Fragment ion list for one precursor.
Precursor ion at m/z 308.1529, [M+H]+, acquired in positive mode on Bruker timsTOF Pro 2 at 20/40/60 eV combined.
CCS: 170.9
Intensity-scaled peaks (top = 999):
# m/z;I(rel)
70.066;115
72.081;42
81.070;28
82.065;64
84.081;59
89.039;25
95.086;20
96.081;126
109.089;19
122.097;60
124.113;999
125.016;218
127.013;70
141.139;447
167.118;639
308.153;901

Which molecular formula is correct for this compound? C16H22ClN3O. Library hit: 3-[(2-chlorophenyl)methyl]-1-(1-cyclopropylpiperidin-4-yl)urea. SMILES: O=C(NCc1ccccc1Cl)NC1CCN(C2CC2)CC1.
